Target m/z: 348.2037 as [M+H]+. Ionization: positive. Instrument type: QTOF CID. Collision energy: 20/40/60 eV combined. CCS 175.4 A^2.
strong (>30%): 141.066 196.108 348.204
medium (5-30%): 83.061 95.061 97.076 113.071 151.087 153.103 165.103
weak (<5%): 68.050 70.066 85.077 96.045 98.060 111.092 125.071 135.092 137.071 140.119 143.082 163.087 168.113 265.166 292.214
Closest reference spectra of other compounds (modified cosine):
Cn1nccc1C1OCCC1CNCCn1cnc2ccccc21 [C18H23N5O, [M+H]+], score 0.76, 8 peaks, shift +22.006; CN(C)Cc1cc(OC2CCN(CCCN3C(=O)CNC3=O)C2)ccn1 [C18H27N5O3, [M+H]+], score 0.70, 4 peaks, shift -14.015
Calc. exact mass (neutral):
347.1957
Write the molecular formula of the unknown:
C17H25N5O3
Formula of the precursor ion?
C17H26N5O3+
What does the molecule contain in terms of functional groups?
tertiary amine, pyrazole
Give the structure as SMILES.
CCc1noc(COC2CN(CC3CCOC3c3ccnn3C)C2)n1
